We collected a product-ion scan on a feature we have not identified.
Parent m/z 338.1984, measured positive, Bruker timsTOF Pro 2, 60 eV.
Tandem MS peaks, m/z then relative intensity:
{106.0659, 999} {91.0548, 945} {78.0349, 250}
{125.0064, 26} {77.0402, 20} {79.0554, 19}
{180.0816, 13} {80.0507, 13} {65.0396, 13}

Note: [M+H]+ assumed; M = 338.1984 - 1.0073 = 337.1911 Da.
Accurate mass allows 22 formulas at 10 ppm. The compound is C19H23N5O (+2.6 ppm, 11 rings plus double bonds).
Interpretation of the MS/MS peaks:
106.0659 C7H8N+, loss of C12H16N4O
91.0548 C7H7+, loss of C12H17N5O; benzyl/tropylium
78.0349 C5H4N+, loss of C14H20N4O
Annotated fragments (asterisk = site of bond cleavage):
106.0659 *C(C)c1ccccn1
91.0548 *Cc1ccccc1
78.0349 *c1ccccn1
Match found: C19H23N5O / c1ccccc1CN(Cc1nc(N(C)C)no1)C(C)c1ccccn1
